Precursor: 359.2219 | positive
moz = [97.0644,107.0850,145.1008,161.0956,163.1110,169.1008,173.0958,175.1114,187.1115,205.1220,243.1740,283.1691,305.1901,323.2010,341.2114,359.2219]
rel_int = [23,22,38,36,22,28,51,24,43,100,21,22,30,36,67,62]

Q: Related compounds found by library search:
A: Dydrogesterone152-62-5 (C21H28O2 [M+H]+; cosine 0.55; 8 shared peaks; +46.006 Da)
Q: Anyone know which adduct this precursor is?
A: [M+H]+
Q: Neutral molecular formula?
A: C22H30O4
Q: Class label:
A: Steroids and steroid derivatives / Androstane steroids
Q: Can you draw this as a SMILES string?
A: CC12CCC(=O)C=C1C=CC1C2CCC2(C)C1CCC2(O)CCC(=O)O
Q: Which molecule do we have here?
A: Canrenoic acid
Q: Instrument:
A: Orbitrap ID-X
Q: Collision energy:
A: NCE 30%
